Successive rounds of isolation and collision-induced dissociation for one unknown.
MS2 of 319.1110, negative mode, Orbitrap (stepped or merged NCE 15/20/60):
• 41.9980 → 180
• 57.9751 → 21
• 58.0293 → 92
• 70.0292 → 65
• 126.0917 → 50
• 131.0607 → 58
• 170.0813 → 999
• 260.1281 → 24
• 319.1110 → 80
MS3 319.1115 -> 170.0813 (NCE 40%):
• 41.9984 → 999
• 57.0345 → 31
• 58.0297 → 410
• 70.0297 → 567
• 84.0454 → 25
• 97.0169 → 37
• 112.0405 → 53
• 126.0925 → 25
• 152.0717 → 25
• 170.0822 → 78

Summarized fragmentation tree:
C16H19N2O3S- -(C8H7NS)-> C8H12NO3-
Q: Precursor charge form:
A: [M-H]-
Q: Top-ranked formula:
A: C16H20N2O3S
Q: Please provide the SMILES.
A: Cc1cccc(NC(=S)NC(=O)CC2CC(C)(C)OC2=O)c1
